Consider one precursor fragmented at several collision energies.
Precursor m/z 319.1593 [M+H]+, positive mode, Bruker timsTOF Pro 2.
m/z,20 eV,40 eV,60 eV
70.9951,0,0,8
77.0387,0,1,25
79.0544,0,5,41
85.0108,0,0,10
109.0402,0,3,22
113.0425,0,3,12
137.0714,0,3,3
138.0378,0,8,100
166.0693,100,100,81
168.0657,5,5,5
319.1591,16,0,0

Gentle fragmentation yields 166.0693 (C9H12NS+) as the main ion, while stronger fragmentation makes 138.0378 (C7H8NS+) the main ion.
Fragments	166.0693 C9H12NS+; 138.0378 C7H8NS+; 109.0402 C5H5N2O+
Formula	C16H22N4OS
Smiles	CCn1nc(C)cc1C(=O)NC(C)c1nc2c(s1)CCCC2
